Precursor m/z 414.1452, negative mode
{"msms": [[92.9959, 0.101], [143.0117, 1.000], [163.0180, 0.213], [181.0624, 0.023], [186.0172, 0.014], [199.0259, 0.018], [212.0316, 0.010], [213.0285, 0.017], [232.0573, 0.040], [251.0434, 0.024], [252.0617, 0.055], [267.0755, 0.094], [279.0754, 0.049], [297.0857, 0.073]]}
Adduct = [M-H]-
Candidate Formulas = C19H21F4N3O3 (+1.4 ppm), C13H22F4N7O2P (+3.9 ppm), C14H22FN9O3S (-6.2 ppm), C12H26F4N3O6P (+7.1 ppm); 148 CHNOPSFCl formulas within 10 ppm
Formula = C19H21F4N3O3
Fragments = 297.0857 C14H12F3N2O2-, 163.0180 C7H3F4-, 143.0117 C7H2F3-
Smiles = CC(C)c1noc(C(NC(=O)c2cc(C(F)(F)F)ccc2F)C2CCOCC2)n1
Instrument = Bruker timsTOF Pro 2
Collision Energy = 60 eV
Ccs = 199.1
